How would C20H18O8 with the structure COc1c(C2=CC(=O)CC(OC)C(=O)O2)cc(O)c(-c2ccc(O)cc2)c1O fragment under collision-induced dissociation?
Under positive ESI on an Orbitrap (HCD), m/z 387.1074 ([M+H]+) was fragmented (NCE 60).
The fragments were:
165.070|39
183.081|45 C13H11O+
210.068|53 C14H10O2+
211.076|74 C14H11O2+
225.092|55 C15H13O2+
239.071|70 C15H11O3+
251.071|54 C16H11O3+
267.066|100 C16H11O4+
